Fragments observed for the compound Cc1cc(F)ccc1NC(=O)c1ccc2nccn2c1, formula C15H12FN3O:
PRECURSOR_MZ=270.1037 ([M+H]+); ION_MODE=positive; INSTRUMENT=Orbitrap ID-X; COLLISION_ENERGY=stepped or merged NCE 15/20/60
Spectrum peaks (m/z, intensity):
large (over 30%): m/z 118.0524 [C7H6N2+],270.1039 [C15H13FN3O+]
medium (5 to 30%): m/z 96.0442,117.0446 [C7H5N2+],119.0602 [C7H7N2+],135.0552
small (up to 5%): m/z 78.0336
